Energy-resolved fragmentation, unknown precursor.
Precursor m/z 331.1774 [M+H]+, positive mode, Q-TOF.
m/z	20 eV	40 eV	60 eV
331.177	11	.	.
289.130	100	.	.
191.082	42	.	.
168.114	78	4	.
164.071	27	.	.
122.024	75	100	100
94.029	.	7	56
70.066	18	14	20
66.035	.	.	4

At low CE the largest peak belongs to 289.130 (C14H17N4O3+); by high CE, 122.024 (C6H4NO2+) is largest.
Exercise: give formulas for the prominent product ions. 289.130 C14H17N4O3+; 191.082 C10H11N2O2+; 168.114 C8H14N3O+; 164.071 C9H10NO2+; 122.024 C6H4NO2+; 94.029 C5H4NO+; 70.066 C4H8N+. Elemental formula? C17H22N4O3. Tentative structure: c1(C(=O)N2CCCC2c2noc(CC)n2)ccc(OC(C)C)nc1. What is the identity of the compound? 5-[2-(5-ethyl-1,2,4-oxadiazol-3-yl)pyrrolidine-1-carbonyl]-2-(propan-2-yloxy)pyridine.
